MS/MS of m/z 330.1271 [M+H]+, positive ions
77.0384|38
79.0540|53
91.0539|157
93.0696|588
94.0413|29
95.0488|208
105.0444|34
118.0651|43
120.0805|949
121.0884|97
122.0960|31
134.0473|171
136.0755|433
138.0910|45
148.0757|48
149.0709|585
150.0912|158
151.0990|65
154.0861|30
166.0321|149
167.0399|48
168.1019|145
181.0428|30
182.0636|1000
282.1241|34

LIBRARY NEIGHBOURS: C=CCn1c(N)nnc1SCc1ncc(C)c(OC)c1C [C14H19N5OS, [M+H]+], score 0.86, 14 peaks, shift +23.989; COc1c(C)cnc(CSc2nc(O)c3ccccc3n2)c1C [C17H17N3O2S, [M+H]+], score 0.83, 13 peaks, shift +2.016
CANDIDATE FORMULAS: C17H19N3O2S (+0.1 ppm), C10H19N9S2 (-2.0 ppm), C19H20ClNO2 (+4.8 ppm), C14H17F6NO (-4.9 ppm); 27 CHNOPSFCl formulas within 5 ppm
FORMULA: C17H19N3O2S
FRAGMENTS: 182.0636 C9H12NOS+; 166.0321 C8H8NOS+; 150.0912 C9H12NO+; 149.0709 C8H9N2O+; 136.0755 C8H10NO+; 134.0473 C7H6N2O+; 120.0805 C8H10N+; 91.0539 C7H7+
RDBE: 10
CLASS: Organoheterocyclic compounds / Benzimidazoles
NAME: Ufiprazole
SMILES: c12ccc(OC)cc1[nH]c(SCc1ncc(C)c(OC)c1C)n2
INSTRUMENT: Orbitrap ID-X
COLLISION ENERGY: 60% (normalized)
